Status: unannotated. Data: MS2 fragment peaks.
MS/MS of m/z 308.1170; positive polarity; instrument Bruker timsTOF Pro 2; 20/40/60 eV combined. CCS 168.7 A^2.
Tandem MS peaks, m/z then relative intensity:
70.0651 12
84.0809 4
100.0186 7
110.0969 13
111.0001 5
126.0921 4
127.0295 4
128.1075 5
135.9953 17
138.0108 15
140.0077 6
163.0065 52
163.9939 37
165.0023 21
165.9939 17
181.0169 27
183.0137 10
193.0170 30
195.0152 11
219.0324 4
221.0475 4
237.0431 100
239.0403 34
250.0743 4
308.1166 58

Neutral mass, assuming [M+H]+: 308.1170 - 1.0073 = 307.1097 Da.
42 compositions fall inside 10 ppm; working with C15H18ClN3O2 (+3.2 ppm; RDBE 8).
The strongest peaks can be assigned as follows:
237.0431 C11H10ClN2O2+, loss of C4H9N
193.0170 C9H6ClN2O+, loss of C6H13NO
181.0169 C8H6ClN2O+, loss of C7H13NO
163.0065 C8H4ClN2+, loss of C7H15NO2
128.1075 C7H14NO+, loss of C8H5ClN2O
110.0969 C7H12N+, loss of C8H7ClN2O2
70.0651 C4H8N+, loss of C11H11ClN2O2
Fragments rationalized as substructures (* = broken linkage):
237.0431 *CC(O)Cn1cnc2c(Cl)cccc2c1=O
193.0170 *Cn1cnc2c(Cl)cccc2c1=O
181.0169 *n1cnc2c(Cl)cccc2c1=O
128.1075 *CC(O)CN(C)C1CC1
The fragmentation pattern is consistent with CN(CC(O)Cn1cnc2c(Cl)cccc2c1=O)C1CC1, formula C15H18ClN3O2.
